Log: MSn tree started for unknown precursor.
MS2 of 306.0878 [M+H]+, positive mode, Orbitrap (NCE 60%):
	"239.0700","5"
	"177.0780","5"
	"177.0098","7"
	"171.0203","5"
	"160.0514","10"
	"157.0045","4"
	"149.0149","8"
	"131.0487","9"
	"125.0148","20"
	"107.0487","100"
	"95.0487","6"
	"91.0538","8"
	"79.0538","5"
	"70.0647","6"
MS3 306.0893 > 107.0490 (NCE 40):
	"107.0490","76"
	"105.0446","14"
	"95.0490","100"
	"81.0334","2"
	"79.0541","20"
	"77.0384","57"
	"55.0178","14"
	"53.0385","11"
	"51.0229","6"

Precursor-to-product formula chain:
C16H17ClNO3+ -(C9H10ClNO2)-> C7H7O+
formula: C16H16ClNO3
class: Organoheterocyclic compounds > Benzazepines
smiles: c1cc(C2CNCCc3c2cc(O)c(O)c3Cl)ccc1O
name: fenoldopam
